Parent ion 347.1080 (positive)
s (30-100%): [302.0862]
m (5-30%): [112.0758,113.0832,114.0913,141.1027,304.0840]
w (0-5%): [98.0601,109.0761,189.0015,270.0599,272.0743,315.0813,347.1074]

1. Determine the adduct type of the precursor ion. [M+H]+
2. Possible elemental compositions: C16H23ClO4S (+0.5 ppm), C14H19FN2O5S (+2.5 ppm), C12H23ClO9 (-6.8 ppm); 95 CHNOPSFCl formulas within 10 ppm
3. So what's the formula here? C14H19FN2O5S
4. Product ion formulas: 315.0813 C13H16FN2O4S+; 302.0862 C13H17FNO4S+; 141.1027 C7H13N2O+; 114.0913 C6H12NO+; 113.0832 C6H11NO+; 112.0758 C6H10NO+; 109.0761 C6H9N2+
5. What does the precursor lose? CH4O (methanol) to 315.0813; CH3NO (formamide (or NH3 + CO)) to 302.0862
6. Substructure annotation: amide; methoxy; sulfonamide; benzene ring; pyrrolidine; aryl fluoride
7. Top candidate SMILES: O=C(N)C1(COC)CCCN1S(=O)(=O)c1ccc(F)c(OC)c1
8. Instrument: Bruker timsTOF Pro 2
9. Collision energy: 20 eV
10. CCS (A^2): 173.2
